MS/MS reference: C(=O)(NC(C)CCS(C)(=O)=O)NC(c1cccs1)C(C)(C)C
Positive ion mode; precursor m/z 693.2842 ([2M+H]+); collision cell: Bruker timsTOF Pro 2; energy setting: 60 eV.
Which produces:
# Intense [above 30% of base peak]
153.074
# Moderate [5-30%]
152.075	86.096	135.048	97.011	111.027	81.001
# Faint [below 5%]
155.070	69.070
Collision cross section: 255.3
